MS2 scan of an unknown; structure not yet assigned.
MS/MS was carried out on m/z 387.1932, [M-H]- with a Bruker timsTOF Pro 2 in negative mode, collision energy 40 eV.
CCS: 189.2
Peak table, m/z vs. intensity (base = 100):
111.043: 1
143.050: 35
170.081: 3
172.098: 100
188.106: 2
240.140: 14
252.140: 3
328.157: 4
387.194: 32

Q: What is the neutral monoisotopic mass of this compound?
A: 388.1998
Q: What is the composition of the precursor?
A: C21H27N2O5-
Q: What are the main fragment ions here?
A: 328.157 C19H22NO4-; 240.140 C16H18NO-; 172.098 C8H14NO3-; 143.050 C10H7O-
Q: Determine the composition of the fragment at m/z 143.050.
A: C10H7O-
Q: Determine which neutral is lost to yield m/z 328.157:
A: C2H5NO
Q: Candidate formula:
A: C21H28N2O5
Q: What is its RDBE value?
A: 9
Q: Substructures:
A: carboxylic acid, amide, methoxy, benzene ring, piperidine
Q: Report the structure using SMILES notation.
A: COC(C(=O)O)C1CCN(C(=O)CC2c3ccccc3CCN2C(C)=O)CC1
